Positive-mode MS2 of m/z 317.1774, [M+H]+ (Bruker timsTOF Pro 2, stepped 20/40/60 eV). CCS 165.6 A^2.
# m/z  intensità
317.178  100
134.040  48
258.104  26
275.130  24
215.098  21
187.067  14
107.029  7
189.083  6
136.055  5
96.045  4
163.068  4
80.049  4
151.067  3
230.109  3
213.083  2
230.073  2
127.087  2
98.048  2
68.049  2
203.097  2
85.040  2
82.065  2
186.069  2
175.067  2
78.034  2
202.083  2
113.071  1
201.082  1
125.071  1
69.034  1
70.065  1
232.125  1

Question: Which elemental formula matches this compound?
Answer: C17H21FN4O
Question: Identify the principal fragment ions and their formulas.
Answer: 275.130 C14H16FN4O+, 258.104 C14H13FN3O+, 215.098 C13H12FN2+, 189.083 C11H10FN2+, 187.067 C11H8FN2+, 136.055 C8H7FN+, 134.040 C8H5FN+, 107.029 C7H4F+
Question: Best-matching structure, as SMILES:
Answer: CC(C)N1C(=O)NC2CN(Cc3cc(F)ccc3C#N)CCC21
